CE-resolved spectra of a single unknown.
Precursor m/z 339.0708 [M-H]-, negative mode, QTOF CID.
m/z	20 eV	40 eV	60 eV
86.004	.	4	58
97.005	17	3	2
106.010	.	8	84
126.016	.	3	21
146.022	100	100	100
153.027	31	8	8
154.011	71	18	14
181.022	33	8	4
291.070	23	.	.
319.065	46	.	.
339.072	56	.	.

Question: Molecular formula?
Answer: C14H11F3N4O3
Question: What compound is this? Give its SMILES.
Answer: O=C(NCc1nc(C2CC2)no1)C(=O)Nc1ccc(F)c(F)c1F
